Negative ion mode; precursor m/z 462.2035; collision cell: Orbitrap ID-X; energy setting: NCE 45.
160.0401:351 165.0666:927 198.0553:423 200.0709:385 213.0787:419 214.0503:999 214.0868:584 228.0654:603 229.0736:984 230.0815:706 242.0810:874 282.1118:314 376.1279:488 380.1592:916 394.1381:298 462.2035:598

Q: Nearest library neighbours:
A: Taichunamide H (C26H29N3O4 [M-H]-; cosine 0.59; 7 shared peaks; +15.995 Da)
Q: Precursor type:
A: [M-H]-
Q: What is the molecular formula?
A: C26H29N3O5
Q: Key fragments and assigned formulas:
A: 229.0736 C13H11NO3-, 214.0503 C12H8NO3-, 165.0666 C8H9N2O2-
Q: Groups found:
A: lactam, alcohol, benzene ring, piperazine, pyrrolidine
Q: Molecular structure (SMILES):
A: C123CCCN1C(=O)C1(CC4(O)C(=[N+]([O-])c5c4ccc4c5C=CC(C)(C)O4)C(C)(C)C1C2)NC3=O
Q: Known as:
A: (-)-Notoamide U
Q: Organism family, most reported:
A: Trichocomaceae
